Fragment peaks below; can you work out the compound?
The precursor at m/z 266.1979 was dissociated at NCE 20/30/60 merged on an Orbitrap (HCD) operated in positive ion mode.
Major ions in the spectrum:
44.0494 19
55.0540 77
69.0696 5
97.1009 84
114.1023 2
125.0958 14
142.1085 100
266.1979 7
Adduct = [M+H]+
Formula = C13H23N5O
Groups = amide
Smiles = CC(CN(C)C(=O)C1CCCC1(C)C)c1nn[nH]n1
